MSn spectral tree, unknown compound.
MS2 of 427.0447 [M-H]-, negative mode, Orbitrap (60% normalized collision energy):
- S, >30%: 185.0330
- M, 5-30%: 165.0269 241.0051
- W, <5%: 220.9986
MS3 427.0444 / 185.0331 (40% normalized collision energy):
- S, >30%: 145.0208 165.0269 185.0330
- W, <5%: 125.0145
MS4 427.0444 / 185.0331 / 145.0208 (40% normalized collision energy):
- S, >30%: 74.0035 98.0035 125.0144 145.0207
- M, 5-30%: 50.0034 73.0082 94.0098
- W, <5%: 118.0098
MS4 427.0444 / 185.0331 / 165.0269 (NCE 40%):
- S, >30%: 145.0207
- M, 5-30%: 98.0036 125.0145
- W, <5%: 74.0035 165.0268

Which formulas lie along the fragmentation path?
C18H9F6N4S-, minus C10H5F3N2S gives C8H4F3N2-, minus F2H2 gives C8H2FN2-
C18H9F6N4S-, minus C10H5F3N2S gives C8H4F3N2-, minus FH gives C8H3F2N2-
1. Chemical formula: C18H10F6N4S
2. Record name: Antitumor Compound 1
3. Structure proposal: c1cc(Nc2nc(-c3c(C(F)(F)F)nc4ccccn34)cs2)ccc1C(F)(F)F
